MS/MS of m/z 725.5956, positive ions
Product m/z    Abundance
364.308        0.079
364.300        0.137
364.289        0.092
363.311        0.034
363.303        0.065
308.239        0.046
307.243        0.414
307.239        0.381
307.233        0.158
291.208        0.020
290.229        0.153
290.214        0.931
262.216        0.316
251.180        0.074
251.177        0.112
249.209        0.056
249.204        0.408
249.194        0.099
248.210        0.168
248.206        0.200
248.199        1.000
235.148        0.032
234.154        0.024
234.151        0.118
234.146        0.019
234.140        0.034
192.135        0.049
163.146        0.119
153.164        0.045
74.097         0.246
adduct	[2M+H]+
formula	C22H38N2O2
smiles	CC(C)(C)NC(=O)CC12CC3CC(C1)CC(CC(=O)NC(C)(C)C)(C3)C2
instrument	Bruker timsTOF Pro 2
collision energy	60 eV
ccs	281.6
